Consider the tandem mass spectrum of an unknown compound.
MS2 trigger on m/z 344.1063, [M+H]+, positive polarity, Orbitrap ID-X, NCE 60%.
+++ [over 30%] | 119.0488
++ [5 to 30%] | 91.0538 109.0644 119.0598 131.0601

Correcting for [M+H]+, the parent compound comes out at 344.1063 - 1.0073 = 343.0990 Da.
Of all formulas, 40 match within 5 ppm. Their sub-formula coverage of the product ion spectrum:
C17H17N3O3S -0.1 ppm, 100%
C15H11F2N7O -0.8 ppm, 100%
C10H17N9OS2 -2.1 ppm, 100%
C14H15F2N3O5 +3.1 ppm, 100%
Spectrum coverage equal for C17H17N3O3S and C15H11F2N7O. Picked C17H17N3O3S, -0.1 ppm, RDBE 11.
Which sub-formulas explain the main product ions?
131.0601 C8H7N2+, loss of C9H11NO3S
119.0598 C7H7N2+, loss of C10H11NO3S
119.0488 C8H7O+, loss of C9H11N3O2S
109.0644 C7H9O+, loss of C10H9N3O2S
91.0538 C7H7+, loss of C10H11N3O3S
Correct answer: Cc1ccc(C(=O)NNC(=S)NC(=O)COc2ccccc2)cc1 with formula C17H17N3O3S
